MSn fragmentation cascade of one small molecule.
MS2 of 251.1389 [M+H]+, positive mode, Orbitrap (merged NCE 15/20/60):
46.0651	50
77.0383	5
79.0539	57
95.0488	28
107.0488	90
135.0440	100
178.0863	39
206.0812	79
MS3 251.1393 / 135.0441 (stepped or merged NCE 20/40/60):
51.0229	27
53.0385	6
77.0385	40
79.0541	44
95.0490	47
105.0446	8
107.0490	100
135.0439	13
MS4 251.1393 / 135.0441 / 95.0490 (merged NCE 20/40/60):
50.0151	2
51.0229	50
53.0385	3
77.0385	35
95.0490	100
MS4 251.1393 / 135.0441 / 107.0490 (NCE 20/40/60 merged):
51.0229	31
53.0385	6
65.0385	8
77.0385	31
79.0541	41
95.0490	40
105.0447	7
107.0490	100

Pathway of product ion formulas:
C13H19N2O3+, minus C5H12N2O gives C8H7O2+, minus C2O gives C6H7O+
C13H19N2O3+, minus C5H12N2O gives C8H7O2+, minus CO gives C7H7O+
1. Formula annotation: C13H18N2O3
2. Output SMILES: CC(NC(=O)c1ccoc1C1CC1)C(=O)N(C)C
